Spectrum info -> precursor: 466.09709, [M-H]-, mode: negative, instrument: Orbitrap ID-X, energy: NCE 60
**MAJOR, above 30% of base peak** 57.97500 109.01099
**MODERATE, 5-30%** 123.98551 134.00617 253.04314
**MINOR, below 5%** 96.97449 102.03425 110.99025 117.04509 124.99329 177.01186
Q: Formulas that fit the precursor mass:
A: C15H29ClF2N3O3PS2 (-0.2 ppm), C14H30NO10PS2 (-1.1 ppm), C25H17N5O3S (-1.8 ppm), C15H28Cl2FN3O6S (-3.5 ppm), C12H22ClF3N7O5P (-3.6 ppm); 168 CHNOPSFCl formulas within 5 ppm
Q: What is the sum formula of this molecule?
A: C25H17N5O3S
Q: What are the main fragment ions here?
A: 253.04314 C14H9N2OS-, 123.98551 C5H2NOS-
Q: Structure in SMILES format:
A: O=C(NN=Cc1ccc(Sc2nc3ccccc3c(=O)n2-c2ccccc2)o1)c1ccncc1
Q: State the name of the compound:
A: N'-({5-[(4-oxo-3-phenyl-3,4-dihydro-2-quinazolinyl)sulfanyl]-2-furyl}methylene)isonicotinohydrazide
